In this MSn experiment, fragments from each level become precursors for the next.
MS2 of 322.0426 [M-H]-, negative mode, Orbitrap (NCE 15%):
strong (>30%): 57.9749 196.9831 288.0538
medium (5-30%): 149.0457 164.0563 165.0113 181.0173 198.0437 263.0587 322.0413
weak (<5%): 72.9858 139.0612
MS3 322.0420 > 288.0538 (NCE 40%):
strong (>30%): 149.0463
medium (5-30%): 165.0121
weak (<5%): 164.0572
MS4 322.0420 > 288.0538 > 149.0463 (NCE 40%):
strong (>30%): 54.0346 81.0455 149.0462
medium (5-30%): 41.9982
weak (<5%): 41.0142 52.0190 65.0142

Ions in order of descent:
C12H12N5O2S2- -(H2S)-> C12H10N5O2S-
Formula: C12H13N5O2S2
Name: 1-methyl-N-{[2-(2-thienylacetyl)hydrazino]carbothioyl}-1H-pyrazole-5-carboxamide
Smiles: Cn1nccc1C(=O)NC(=S)NNC(=O)Cc1cccs1
